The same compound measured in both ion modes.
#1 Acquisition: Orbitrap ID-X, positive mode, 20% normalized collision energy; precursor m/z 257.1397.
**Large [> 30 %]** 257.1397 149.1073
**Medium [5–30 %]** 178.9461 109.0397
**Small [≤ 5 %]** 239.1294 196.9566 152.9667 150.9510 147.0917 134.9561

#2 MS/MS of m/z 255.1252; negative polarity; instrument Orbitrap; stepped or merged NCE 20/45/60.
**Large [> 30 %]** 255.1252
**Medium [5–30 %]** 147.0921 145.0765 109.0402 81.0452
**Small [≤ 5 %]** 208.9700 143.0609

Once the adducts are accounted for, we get 256.1324 from 257.1397 as [M+H]+, 256.1325 from 255.1252 as [M-H]-.
formula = C14H16N4O
fragments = from the [M+H]+ precursor, 149.1073 C9H13N2+, 109.0397 C5H5N2O+
smiles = Cc1[nH]ncc1C(=O)N1CCCC1c1cccnc1
